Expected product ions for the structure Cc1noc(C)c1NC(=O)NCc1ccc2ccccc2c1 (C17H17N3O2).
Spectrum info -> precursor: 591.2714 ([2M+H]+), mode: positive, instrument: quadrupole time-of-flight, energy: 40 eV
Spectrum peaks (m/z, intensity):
85.041 11
86.061 14
95.061 2
96.045 14
113.072 66
115.054 2
127.051 15
141.071 72
296.139 100
